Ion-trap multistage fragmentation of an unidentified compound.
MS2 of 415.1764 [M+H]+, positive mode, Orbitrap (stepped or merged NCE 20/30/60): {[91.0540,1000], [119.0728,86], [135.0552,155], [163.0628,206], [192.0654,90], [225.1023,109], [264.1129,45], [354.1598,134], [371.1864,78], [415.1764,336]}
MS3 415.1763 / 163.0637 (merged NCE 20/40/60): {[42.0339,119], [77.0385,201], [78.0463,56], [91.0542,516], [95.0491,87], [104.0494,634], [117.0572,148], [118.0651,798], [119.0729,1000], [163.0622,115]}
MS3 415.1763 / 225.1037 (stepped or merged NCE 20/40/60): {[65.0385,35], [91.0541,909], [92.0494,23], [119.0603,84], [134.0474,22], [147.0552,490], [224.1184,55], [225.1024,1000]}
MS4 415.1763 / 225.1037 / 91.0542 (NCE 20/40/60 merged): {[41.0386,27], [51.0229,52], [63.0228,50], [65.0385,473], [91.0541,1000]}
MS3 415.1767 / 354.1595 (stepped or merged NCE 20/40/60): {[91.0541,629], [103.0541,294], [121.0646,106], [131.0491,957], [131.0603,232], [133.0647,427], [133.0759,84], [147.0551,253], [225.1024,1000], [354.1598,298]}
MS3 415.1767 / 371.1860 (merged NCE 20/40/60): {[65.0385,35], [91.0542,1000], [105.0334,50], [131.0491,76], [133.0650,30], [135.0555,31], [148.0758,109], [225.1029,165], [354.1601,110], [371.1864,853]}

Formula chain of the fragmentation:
C24H23N4O3+, minus C15H14N3O gives C9H9NO2+
C24H23N4O3+, minus CH3NO2 gives C23H20N3O+
C24H23N4O3+, minus CO2 gives C23H23N4O+
{"formula": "C24H22N4O3", "smiles": "CC(NC(=O)OCc1ccccc1)c1ccc(C(=O)Nc2ccnc3[nH]ccc23)cc1"}
